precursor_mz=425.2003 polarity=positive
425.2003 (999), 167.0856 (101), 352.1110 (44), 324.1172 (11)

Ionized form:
[M+H]+
Molecular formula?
C23H28N4O2S
Precursor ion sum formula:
C23H29N4O2S+
Losses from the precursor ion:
C4H11N (diethylamine) to 352.1110
Assigned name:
N,N-DIETHYL-1-[5-(3-METHOXYPHENYL)-[1,3]THIAZOLO[5,4-B]PYRIDIN-2-YL]PIPERIDINE-4-CARBOXAMIDE
Structure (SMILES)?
CCN(CC)C(=O)C1CCN(c2nc3ccc(-c4cccc(OC)c4)nc3s2)CC1
Which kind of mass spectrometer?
Orbitrap ID-X
CE:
NCE 20
